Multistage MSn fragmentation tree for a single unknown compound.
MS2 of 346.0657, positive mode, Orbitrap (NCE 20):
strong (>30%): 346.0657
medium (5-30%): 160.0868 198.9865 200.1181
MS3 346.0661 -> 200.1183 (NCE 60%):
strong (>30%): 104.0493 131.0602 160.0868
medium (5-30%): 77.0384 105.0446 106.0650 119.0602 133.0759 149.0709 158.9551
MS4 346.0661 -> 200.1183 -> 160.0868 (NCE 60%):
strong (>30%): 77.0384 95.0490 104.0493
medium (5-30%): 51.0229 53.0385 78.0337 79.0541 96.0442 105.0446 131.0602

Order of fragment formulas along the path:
C15H17BrN5+ -(C3H3BrN2)-> C12H14N3+ -(C3H4)-> C9H10N3+
What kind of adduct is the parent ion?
[M+H]+
Molecular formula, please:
C15H16BrN5
In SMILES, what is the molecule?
Cc1cc(C)c(C#N)c(N2CC(Cn3cc(Br)cn3)C2)n1
